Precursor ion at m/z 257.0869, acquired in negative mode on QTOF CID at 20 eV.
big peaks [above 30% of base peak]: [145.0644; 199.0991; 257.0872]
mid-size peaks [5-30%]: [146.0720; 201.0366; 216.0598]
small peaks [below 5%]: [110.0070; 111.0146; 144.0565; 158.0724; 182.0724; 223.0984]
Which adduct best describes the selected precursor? [M-H]-
Which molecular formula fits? C13H14N4S
Formula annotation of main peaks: 158.0724 C9H8N3-; 146.0720 C8H8N3-; 145.0644 C8H7N3-; 144.0565 C8H6N3-
Structure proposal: Cc1ncc(CN(C)c2nc3ccccc3[nH]2)s1
